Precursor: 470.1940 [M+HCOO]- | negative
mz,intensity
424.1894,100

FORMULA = C24H23N7O
RDBE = 17
SMILES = O=C(c1ccc2nc[nH]c2c1)N1CCN(c2nc(-c3ccccn3)nc3c2CCC3)CC1
INSTRUMENT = Orbitrap ID-X
COLLISION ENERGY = 15% (normalized)
